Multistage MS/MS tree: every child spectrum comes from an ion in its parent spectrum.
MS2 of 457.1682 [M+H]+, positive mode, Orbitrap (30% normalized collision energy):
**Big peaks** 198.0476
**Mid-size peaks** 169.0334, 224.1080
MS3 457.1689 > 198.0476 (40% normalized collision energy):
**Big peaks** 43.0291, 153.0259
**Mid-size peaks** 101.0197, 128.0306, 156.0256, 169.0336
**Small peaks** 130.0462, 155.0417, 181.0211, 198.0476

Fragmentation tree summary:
C23H23F2N4O4+ -(C15H17NO3)-> C8H6F2N3O+
{"formula": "C23H22F2N4O4", "class": "Benzene and substituted derivatives / Anilides", "smiles": "O=C(Nc1ccc(C2CCC(CC(=O)O)CC2)cc1)c1nnc(Nc2ccc(F)c(F)c2)o1"}
